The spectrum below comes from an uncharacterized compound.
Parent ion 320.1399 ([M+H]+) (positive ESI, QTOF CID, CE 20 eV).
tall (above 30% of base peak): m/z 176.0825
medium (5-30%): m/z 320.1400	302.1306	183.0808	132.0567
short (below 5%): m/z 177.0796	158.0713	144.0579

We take [M+H]+, so the intact neutral weighs 320.1399 - 1.0073 = 319.1326 Da.
Even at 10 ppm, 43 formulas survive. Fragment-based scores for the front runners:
C19H17N3O2 +1.7 ppm, 100%
C16H18FN3O3 -1.9 ppm, 100%
C17H22NO3P -3.5 ppm, 100%
C18H22ClNO2 -4.0 ppm, 100%
Fragment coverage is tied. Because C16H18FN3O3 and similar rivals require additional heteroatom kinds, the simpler C19H17N3O2 is chosen (+1.7 ppm; RDBE 13).
Observed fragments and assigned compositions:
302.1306 C19H16N3O+, loss of water (H2O)
183.0808 C13H11O+, loss of C6H7N3O
176.0825 C9H10N3O+, loss of C10H8O
132.0567 C7H6N3+, loss of C12H12O2
Pieces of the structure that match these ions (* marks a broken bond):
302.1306 *C(CNc1ccc(C#N)cn1)COc1cccc2ccccc12
183.0808 *CC(*)COc1cccc2ccccc12
176.0825 *CC(O)CNc1ccc(C#N)cn1
132.0567 *CNc1ccc(C#N)cn1
Final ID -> N#Cc1ccc(NCC(O)COc2cccc3ccccc23)nc1 | C19H17N3O2
